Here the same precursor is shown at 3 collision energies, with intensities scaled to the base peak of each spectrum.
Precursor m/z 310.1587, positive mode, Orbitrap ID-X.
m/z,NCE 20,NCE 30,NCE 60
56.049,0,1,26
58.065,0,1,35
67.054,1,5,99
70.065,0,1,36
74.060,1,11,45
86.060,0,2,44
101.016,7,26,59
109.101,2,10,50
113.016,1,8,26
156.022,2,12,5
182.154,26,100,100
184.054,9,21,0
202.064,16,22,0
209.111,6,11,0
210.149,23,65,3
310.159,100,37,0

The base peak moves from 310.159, C15H24N3O2S+, at the lowest energy to 182.154, C11H20NO+, at the highest.
1. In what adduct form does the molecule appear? [M+H]+
2. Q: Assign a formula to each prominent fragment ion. 210.149 C12H20NO2+, 202.064 C7H12N3O2S+, 184.054 C7H10N3OS+, 182.154 C11H20NO+, 156.022 C5H6N3OS+, 113.016 C4H5N2S+, 109.101 C8H13+, 101.016 C3H5N2S+
3. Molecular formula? C15H23N3O2S
4. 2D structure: O=C(CN1CCOC2(CCCCCC2)C1)Nc1nccs1
